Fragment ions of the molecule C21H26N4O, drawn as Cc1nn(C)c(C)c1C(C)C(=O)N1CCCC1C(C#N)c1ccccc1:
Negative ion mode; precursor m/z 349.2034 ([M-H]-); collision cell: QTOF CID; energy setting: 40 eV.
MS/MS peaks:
>30%: 116.0509,220.1442,163.0880
5-30%: 180.1133,349.2092,156.0808,117.0460
